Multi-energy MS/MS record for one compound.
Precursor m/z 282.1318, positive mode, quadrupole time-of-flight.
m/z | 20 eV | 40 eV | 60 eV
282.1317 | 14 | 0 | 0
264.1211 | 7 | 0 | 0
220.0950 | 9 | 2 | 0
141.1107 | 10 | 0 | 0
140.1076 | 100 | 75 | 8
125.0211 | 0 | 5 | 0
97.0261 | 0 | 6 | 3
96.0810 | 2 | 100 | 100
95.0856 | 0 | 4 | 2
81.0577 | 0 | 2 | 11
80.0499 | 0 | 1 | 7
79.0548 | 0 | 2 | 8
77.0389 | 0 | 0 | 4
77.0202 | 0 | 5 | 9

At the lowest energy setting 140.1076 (C8H14NO+) is the base peak; at the highest, 96.0810 (C6H10N+) is.
Q: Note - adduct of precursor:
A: [M+H]+
Q: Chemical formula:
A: C12H18F3NO3
Q: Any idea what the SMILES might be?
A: CC(C(=O)N1CCCC(CCC(=O)O)C1)C(F)(F)F
